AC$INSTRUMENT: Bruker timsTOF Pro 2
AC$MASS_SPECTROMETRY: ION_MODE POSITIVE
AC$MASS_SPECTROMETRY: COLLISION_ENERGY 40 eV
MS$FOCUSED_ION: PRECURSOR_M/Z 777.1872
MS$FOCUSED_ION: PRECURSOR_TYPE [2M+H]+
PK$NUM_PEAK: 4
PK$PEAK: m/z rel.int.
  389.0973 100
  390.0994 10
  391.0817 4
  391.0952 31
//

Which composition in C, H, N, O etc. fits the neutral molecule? C18H21BrN4O
